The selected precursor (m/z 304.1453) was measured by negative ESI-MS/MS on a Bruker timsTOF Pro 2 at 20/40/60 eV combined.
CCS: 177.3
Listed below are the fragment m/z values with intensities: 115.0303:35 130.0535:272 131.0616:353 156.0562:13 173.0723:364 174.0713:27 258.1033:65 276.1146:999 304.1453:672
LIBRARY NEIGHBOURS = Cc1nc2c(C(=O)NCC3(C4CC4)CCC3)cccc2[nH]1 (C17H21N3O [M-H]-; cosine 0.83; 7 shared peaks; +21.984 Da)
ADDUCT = [M-H]-
CANDIDATE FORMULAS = C19H19N3O (-0.8 ppm), C8H21F2N5O5 (+4.9 ppm), C9H20FN9S (-6.8 ppm); 22 CHNOPSFCl formulas within 10 ppm
FORMULA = C19H19N3O
PRECURSOR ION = C19H18N3O-
NEUTRAL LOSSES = C2H4 (ethylene) to 276.1146
RDBE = 12
SMILES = Cc1nc2c(C(=O)NC3(c4ccccc4)CCC3)cccc2[nH]1
